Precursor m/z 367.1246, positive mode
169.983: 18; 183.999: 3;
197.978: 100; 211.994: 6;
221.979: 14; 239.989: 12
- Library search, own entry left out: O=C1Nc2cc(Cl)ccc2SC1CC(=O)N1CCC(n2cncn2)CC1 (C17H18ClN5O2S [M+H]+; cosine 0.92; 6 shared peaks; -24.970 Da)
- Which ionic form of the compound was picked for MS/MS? [M+H]+
- Elemental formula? C18H23ClN2O2S
- What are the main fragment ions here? 221.979 C10H5ClNOS+; 197.978 C8H5ClNOS+; 169.983 C7H5ClNS+
- Elucidated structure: C(C1CC1C)N(C(=O)CC1Sc2ccc(Cl)cc2NC1=O)C(C)C
- MS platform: Bruker timsTOF Pro 2
- CE: 40 eV
- CCS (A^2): 187.7
